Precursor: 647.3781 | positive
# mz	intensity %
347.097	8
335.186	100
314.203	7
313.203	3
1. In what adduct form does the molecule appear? [2M+Na]+
2. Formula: C18H24N4O
3. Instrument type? Bruker timsTOF Pro 2
4. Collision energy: 20 eV
5. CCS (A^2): 242.6
